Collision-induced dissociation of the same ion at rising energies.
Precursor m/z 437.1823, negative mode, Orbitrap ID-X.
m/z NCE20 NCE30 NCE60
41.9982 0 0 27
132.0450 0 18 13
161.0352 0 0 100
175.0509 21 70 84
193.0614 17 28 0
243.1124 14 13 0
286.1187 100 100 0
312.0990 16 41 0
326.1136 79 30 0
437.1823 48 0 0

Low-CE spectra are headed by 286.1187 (C15H16N3O3-); high-CE spectra are headed by 161.0352 (C8H5N2O2-).
Adduct: [M-H]-
Formula: C23H26N4O5
Smiles: O=C(CCn1c(=O)c2ccccc2n(CC(=O)NC2CCCC2)c1=O)NCc1ccco1
